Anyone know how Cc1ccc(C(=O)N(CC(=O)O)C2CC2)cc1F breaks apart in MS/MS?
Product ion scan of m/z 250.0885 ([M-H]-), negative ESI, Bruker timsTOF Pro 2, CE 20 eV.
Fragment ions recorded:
- s (>30%): 250.0883 / 206.0987 / 204.0829 / 151.0565 / 109.0452
- m (5-30%): 188.0876 / 166.0670 / 96.0447
CCS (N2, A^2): 159.8
